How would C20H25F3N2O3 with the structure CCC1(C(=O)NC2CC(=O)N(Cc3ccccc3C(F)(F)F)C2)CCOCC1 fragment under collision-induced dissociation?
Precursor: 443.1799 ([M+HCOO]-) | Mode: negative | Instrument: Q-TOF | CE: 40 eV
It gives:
strong (>30%): 156.103 [C8H14NO2-] 240.064 [C12H9F3NO-] 397.174 [C20H24F3N2O3-]
medium (5-30%): 159.043 [C8H6F3-]
weak (<5%): 200.051 311.175 [C17H22F3N2-]
Collision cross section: 210.8
